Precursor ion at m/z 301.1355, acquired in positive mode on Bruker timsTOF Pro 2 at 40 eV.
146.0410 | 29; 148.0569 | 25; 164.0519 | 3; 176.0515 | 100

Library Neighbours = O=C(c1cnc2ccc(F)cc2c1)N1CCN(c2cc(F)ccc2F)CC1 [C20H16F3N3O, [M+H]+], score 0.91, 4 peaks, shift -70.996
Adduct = [M+H]+
Neutral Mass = 300.1274
Candidate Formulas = C17H17FN2O2 (+2.7 ppm), C11H19F3N2O4 (-4.9 ppm), C14H21FN2O2S (-8.5 ppm); 34 CHNOPSFCl formulas within 10 ppm
Formula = C17H17FN2O2
Smiles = O=C(c1cnc2ccc(F)cc2c1)N1CCOC(C2CC2)C1
